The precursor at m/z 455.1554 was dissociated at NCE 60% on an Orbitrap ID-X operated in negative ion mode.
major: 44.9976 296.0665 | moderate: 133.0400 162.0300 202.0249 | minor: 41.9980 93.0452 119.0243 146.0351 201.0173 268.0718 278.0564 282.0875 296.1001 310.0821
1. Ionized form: [M+HCOO]-
2. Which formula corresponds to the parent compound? C21H22N4O5
3. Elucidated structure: n1cccc2c1c(=O)n(Cc1ccc3c(c1)OCO3)c(=O)n2CC(=O)NC(C)(C)C
